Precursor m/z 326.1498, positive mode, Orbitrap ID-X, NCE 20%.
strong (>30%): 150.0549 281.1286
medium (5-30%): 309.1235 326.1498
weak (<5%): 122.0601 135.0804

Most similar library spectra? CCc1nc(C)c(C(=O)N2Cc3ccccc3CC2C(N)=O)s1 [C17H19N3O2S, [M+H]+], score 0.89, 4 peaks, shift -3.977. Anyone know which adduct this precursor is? [M+H]+. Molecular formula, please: C18H19N3O3. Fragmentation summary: 309.1235 C18H17N2O3+, 281.1286 C17H17N2O2+, 150.0549 C8H8NO2+. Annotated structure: c1(C2CC2)nc(C)c(C(=O)N2Cc3ccccc3CC2C(N)=O)o1. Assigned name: (3S)-2-(2-cyclopropyl-4-methyl-1,3-oxazole-5-carbonyl)-1,2,3,4-tetrahydroisoquinoline-3-carboxamide.
